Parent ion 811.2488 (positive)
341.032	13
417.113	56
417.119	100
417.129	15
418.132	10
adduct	[2M+Na]+
formula	C17H22N4O5S
instrument	Bruker timsTOF Pro 2
collision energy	60 eV
